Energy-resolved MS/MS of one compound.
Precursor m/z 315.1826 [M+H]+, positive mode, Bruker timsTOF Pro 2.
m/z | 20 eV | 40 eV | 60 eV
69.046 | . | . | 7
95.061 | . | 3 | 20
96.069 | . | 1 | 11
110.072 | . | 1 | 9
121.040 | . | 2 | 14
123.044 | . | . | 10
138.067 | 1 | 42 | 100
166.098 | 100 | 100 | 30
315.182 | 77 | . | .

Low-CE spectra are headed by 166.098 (C8H12N3O+); high-CE spectra are headed by 138.067 (C6H8N3O+).
Question: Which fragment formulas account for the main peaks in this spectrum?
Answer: 166.098 C8H12N3O+, 138.067 C6H8N3O+, 121.040 C6H5N2O+, 96.069 C5H8N2+, 95.061 C5H7N2+
Question: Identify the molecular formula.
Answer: C17H22N4O2
Question: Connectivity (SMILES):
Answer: CCc1ccccc1NC(=O)C(=O)Nc1c(C)nn(CC)c1C
